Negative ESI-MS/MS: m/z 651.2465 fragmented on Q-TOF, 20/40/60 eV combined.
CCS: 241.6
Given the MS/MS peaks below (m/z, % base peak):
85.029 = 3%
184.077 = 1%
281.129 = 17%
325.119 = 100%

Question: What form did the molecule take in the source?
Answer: [2M-H]-
Question: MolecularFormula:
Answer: C18H18N2O4
Question: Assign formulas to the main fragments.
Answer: 325.119 C18H17N2O4-, 281.129 C17H17N2O2-
Question: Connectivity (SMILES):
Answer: O=C(O)C1CCCN1C(=O)c1nc(-c2ccccc2)oc1C1CC1
